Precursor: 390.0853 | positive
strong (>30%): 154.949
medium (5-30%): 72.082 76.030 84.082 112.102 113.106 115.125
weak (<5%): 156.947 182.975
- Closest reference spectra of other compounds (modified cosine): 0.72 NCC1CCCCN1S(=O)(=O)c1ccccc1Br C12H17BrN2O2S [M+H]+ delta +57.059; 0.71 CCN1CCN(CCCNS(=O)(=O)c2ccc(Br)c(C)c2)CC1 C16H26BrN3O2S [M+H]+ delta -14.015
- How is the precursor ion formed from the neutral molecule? [M+H]+
- What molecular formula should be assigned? C15H24BrN3O2S
- Looking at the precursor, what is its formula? C15H25BrN3O2S+
- Which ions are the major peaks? 115.125 C6H15N2+, 112.102 C6H12N2+, 84.082 C5H10N+, 76.030 C6H4+, 72.082 C4H10N+
- Tentative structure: CCN1CCN(C(C)CNS(=O)(=O)c2ccc(Br)cc2)CC1
- Which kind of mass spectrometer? Bruker timsTOF Pro 2
- Collision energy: 60 eV
- Collision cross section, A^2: 179.7
